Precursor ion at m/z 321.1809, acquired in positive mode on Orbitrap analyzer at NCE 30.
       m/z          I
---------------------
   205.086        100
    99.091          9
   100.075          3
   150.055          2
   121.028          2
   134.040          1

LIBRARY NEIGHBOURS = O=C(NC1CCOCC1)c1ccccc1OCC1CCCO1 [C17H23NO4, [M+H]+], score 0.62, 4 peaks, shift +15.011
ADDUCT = [M+H]+
FORMULA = C17H24N2O4
FRAGMENTS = 205.086 C12H13O3+, 100.075 C5H10NO+, 99.091 C5H11N2+
RDBE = 7
SMILES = C=CCc1cc(C(=O)NCCCC(=O)NC)cc(OC)c1OC
